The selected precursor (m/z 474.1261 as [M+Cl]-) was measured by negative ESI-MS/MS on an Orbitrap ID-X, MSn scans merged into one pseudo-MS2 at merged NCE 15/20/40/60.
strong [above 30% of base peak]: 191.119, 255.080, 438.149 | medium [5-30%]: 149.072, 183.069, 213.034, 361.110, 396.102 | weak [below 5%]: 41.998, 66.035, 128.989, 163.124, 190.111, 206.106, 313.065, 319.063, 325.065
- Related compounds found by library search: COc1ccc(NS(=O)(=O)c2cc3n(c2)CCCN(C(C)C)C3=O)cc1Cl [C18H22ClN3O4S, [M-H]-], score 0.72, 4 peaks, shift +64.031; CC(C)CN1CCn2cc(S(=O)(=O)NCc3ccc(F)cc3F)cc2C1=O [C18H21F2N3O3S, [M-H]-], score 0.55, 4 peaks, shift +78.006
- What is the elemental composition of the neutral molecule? C23H25N3O4S
- Identify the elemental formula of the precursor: C23H25ClN3O4S-
- Groups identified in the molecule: lactam, aniline nitrogen, sulfonamide, benzene ring
- What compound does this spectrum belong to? 1-OXO-N-(4-PHENOXYPHENYL)-2-(PROPAN-2-YL)-1H,2H,3H,4H,5H-PYRROLO[1,2-A][1,4]DIAZEPINE-8-SULFONAMIDE
- Identify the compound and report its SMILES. CC(C)N1CCCn2cc(S(=O)(=O)Nc3ccc(Oc4ccccc4)cc3)cc2C1=O
